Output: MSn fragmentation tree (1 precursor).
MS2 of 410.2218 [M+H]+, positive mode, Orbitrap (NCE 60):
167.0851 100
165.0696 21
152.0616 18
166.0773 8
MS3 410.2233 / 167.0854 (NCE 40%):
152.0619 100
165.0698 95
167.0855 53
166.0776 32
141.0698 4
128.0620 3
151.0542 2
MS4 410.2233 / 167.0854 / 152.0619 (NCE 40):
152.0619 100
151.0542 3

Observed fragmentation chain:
C27H28N3O+, minus C14H17N3O gives C13H11+, minus CH3 gives C12H8+
Deduce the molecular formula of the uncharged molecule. C27H27N3O. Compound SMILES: O=C(Cc1c[nH]c2ccccc12)N1CCN(C(c2ccccc2)c2ccccc2)CC1.
